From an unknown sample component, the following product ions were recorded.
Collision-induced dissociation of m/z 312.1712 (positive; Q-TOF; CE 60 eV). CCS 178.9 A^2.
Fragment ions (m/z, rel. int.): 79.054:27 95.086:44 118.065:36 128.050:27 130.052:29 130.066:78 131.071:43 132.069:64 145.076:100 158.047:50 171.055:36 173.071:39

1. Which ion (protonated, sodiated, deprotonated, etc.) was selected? [M+H-H2O]+
2. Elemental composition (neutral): C18H23N3O3
3. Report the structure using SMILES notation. Cc1c[nH]c(=O)n1-c1cccc(NC(=O)CC2(O)CCCCC2)c1
